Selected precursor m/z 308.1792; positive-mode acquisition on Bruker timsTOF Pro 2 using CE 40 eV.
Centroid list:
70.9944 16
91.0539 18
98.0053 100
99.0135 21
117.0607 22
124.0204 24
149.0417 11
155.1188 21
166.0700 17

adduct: [M+H]+
formula: C16H25N3OS
smiles: CC(=O)NC1CCN(Cc2cnc(C3CCCC3)s2)CC1
